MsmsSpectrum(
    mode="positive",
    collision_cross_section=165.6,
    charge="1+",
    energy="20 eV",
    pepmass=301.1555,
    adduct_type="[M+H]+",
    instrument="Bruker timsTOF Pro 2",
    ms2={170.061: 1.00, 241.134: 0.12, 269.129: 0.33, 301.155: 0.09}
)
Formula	C17H20N2O3
Neutral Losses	CH4O (methanol) to 269.129
Smiles	COC(=O)C(C)(C)N(C)C(=O)c1cccc2ccc(C)nc12
